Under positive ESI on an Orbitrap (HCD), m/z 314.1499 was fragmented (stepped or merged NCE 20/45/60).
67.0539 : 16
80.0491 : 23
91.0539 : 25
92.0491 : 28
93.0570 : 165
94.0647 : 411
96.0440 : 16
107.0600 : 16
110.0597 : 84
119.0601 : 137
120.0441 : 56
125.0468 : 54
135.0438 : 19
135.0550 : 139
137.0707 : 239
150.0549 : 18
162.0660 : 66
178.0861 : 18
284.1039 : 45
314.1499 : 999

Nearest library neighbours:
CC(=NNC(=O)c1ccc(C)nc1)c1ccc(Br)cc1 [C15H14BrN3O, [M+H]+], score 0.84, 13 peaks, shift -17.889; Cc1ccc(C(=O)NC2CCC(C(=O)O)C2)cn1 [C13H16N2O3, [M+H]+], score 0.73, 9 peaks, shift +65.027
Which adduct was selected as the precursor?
[M+H]+
Monoisotopic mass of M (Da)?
313.1426
Candidate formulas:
C17H19N3O3 (-0.1 ppm), C9H23N5O5S (+2.0 ppm), C13H23F3NO2P (+2.5 ppm), C12H19F4N3O2 (+4.1 ppm); 17 CHNOPSFCl formulas within 5 ppm
Write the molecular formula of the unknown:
C17H19N3O3
Elemental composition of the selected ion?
C17H20N3O3+
Major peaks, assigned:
137.0707 C7H9N2O+; 135.0550 C7H7N2O+; 119.0601 C7H7N2+; 94.0647 C6H8N+; 93.0570 C6H7N+
Can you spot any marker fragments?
91.0539 = benzyl/tropylium
Sum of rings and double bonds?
10
What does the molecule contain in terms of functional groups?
amide, methoxy, benzene ring, pyridine
Resolved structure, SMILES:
COc1cc(C=NNC(=O)c2ccc(C)nc2)ccc1OCC
